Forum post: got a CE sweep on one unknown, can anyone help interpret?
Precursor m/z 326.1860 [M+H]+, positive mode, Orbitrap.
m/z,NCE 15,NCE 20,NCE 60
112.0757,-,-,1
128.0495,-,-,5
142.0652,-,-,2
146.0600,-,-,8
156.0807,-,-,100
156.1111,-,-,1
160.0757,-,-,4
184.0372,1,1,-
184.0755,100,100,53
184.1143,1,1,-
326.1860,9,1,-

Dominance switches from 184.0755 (C12H10NO+) to 156.0807 (C11H10N+) across the collision energy range.
FORMULA	C19H23N3O2
SMILES	CNC(=O)C1CCN(C(=O)CCc2ccc3ccccc3n2)CC1
